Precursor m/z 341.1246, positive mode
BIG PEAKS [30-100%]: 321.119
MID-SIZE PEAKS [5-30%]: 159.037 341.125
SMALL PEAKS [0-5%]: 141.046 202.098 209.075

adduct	[M+H]+
formula	C15H18F2N4OS
groups	amide, piperidine, pyrazole, thiazole
smiles	Cc1cnc(C2CCN(C(=O)c3cnn(C)c3C(F)F)CC2)s1
name	1-[5-(difluoromethyl)-1-methyl-1H-pyrazole-4-carbonyl]-4-(5-methyl-1,3-thiazol-2-yl)piperidine
instrument	Bruker timsTOF Pro 2
collision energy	20 eV
ccs	171.9
